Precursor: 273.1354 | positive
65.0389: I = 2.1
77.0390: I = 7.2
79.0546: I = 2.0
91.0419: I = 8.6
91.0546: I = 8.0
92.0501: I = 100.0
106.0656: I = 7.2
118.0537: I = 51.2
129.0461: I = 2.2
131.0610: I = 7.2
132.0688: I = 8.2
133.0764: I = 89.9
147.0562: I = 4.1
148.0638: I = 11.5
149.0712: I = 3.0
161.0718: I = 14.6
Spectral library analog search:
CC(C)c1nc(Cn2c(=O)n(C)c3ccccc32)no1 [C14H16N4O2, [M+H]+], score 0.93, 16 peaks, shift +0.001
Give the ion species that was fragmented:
[M+H]+
Molecular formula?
C14H16N4O2
Determine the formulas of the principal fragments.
161.0718 C9H9N2O+, 133.0764 C8H9N2+, 118.0537 C7H6N2+
Characteristic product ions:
77.0390 = phenyl
Structure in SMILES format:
CCCc1nc(Cn2c(=O)n(C)c3ccccc32)no1
MS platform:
Bruker timsTOF Pro 2
CE:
60 eV
Collision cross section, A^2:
161.1
